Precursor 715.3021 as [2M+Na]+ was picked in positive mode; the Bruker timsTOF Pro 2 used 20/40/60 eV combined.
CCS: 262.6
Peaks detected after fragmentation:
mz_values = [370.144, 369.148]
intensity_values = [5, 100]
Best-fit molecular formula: C16H22N6OS. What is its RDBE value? 9.
